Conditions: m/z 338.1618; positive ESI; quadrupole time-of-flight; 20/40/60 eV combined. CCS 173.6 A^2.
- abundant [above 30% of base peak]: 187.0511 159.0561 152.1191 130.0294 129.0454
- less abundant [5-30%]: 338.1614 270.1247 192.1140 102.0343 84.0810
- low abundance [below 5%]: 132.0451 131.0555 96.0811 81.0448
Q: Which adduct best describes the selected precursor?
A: [M+H]+
Q: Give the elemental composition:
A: C18H19N5O2
Q: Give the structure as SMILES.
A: O=C(Cn1cnc2ccccc2c1=O)N1CCCC1Cn1cccn1
